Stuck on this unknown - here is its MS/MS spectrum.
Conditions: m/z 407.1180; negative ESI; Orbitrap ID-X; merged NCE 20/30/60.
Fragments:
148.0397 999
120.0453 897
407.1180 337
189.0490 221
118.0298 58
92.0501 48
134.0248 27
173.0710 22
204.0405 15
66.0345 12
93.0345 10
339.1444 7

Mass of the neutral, [M-H]- basis: 407.1180 + 1.0073 = 408.1253 Da
Of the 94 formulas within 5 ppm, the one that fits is C21H20N4O3S (-0.8 ppm, RDBE 14).
Reading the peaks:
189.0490 C10H9N2S-, loss of C11H10N2O3
120.0453 C7H6NO-, loss of C14H13N3O2S
118.0298 C7H4NO-, loss of C14H15N3O2S
92.0501 C6H6N-, loss of C15H13N3O3S
Pretty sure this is O=C(Cn1c(=O)oc2ccccc21)NCCn1nc(-c2cccs2)cc1C1CC1 - formula checks out as C21H20N4O3S.
